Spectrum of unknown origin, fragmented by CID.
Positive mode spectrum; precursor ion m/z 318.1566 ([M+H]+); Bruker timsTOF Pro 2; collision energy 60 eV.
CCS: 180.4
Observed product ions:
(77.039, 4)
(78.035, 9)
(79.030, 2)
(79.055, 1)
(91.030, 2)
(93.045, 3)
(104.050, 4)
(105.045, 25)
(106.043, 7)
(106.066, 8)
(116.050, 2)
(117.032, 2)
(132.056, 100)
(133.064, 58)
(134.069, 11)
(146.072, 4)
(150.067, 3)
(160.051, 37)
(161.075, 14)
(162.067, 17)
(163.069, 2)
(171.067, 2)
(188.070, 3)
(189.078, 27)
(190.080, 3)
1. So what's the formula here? C15H19N5O3
2. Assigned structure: Cc1[nH]nc2ncc(C(=O)NCC3(C(N)=O)CCOCC3)cc12
